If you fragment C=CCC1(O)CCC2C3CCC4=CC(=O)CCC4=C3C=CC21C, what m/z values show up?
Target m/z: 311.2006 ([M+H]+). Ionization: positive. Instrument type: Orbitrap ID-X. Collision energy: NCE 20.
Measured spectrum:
S, > 30 %	269.154 [C18H21O2+]	311.201 [C21H27O2+]
M, 5–30 %	211.112 [C15H15O+]	225.128 [C16H17O+]	227.144 [C16H19O+]	251.143 [C18H19O+]	293.191 [C21H25O+]
W, ≤ 5 %	159.081 [C11H11O+]	185.096 [C13H13O+]	197.096 [C14H13O+]	199.112 [C14H15O+]	223.112 [C16H15O+]	252.151 [C18H20O+]	270.162 [C18H22O2+]
